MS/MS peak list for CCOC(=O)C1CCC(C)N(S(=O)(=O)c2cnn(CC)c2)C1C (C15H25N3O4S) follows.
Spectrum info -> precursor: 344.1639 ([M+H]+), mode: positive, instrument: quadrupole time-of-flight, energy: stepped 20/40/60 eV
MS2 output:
70.0655|0.073
84.0811|0.055
95.0863|0.118
111.0563|0.051
130.9917|0.048
142.0870|0.051
143.1075|0.051
159.0232|1.000
161.0196|0.059
169.1233|0.038
170.1184|0.044
177.0334|0.053
184.1339|0.057
202.0653|0.655
204.0611|0.037
218.1659|0.110
248.0954|0.043
270.1275|0.134
298.1224|0.206
344.1645|0.130
